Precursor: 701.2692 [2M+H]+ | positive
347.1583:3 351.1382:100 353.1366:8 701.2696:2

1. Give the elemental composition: C17H22N2O4S
2. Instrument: Bruker timsTOF Pro 2
3. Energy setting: 20 eV
4. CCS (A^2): 242.2
